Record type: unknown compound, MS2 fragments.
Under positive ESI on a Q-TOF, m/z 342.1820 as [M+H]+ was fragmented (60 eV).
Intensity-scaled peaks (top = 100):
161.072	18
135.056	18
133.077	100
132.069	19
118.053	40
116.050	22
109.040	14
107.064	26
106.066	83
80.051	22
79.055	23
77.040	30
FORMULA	C19H23N3O3
GROUPS	amide; benzene ring; pyrazole
SMILES	CC1CN(C(=O)c2c[nH]nc2C2CCOCC2)Cc2ccccc2O1
